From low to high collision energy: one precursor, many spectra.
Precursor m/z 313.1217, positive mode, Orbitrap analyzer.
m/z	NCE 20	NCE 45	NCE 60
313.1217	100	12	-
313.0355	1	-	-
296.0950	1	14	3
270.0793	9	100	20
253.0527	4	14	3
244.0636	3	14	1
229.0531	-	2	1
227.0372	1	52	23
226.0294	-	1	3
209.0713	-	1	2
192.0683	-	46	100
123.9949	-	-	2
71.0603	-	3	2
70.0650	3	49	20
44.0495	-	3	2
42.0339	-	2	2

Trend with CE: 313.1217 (C17H18ClN4+) dominant early, 192.0683 (C13H8N2+) dominant late.
Adduct:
[M+H]+
Peak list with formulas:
296.0950 C17H15ClN3+, 270.0793 C15H13ClN3+, 253.0527 C15H10ClN2+, 244.0636 C13H11ClN3+, 227.0372 C13H8ClN2+, 192.0683 C13H8N2+, 70.0650 C4H8N+
Candidate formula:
C17H17ClN4
What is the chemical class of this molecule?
Organoheterocyclic compounds > Benzodiazepines > Dibenzodiazepines
Q: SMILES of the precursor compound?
Clc1ccc2c(c1)N=C(N1CCNCC1)c1ccccc1N2
Which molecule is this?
N-Desmethylclozapine
